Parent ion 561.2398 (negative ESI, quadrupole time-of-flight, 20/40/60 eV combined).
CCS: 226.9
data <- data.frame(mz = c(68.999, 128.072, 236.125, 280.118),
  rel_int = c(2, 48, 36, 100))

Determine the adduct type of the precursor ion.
[2M-H]-
Write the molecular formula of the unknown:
C12H18F3NO3
Label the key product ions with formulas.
128.072 C6H10NO2-
What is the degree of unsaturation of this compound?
3
Proposed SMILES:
CC(C)(CC(=O)N1CCCC1CC(=O)O)C(F)(F)F
